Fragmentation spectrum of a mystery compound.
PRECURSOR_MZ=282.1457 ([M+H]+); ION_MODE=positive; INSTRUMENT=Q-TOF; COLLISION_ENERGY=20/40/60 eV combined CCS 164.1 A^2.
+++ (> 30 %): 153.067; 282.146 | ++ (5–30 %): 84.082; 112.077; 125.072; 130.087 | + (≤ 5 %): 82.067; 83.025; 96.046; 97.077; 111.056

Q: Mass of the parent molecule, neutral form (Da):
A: 281.1376
Q: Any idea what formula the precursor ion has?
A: C13H20N3O4+
Q: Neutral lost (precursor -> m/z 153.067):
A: C6H11NO2
Q: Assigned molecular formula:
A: C13H19N3O4
Q: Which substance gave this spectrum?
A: 3-methyl-1-[4-(3-methyl-1,2,4-oxadiazol-5-yl)butanoyl]pyrrolidine-3-carboxylic acid
Q: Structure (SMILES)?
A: n1c(C)noc1CCCC(=O)N1CCC(C)(C(=O)O)C1
